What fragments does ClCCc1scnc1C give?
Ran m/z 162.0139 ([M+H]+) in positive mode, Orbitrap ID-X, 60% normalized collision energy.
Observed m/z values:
above 30% of base peak: 113.0292 [C5H7NS+] | 5-30%: 65.0384, 70.9948, 72.0026, 99.0261, 112.0214 [C5H6NS+], 126.0371 [C6H8NS+] | below 5%: 58.9949, 80.0493, 85.0105, 86.0183, 162.0140 [C6H9ClNS+]
